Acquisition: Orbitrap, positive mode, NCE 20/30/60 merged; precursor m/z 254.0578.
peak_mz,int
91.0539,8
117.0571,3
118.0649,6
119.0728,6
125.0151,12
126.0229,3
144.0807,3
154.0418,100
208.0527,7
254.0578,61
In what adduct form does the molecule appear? [M+H]+
Exact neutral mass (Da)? 253.0506
What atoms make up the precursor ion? C12H13ClNO3+
Assigned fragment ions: 208.0527 C11H11ClNO+; 154.0418 C8H9ClN+; 125.0151 C7H6Cl+; 118.0649 C8H8N+; 91.0539 C7H7+
Give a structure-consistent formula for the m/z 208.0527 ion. C11H11ClNO+
Annotated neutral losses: CH2O2 (formic acid (or H2O + CO)) to 208.0527
Are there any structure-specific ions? 125.0151 = chlorobenzyl
Molecular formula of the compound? C12H12ClNO3
How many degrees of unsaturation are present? 7
functional_groups: carboxylic acid, lactam, benzene ring, aryl chloride
Structure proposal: Cc1ccc(Cl)cc1N1CC(C(=O)O)CC1=O
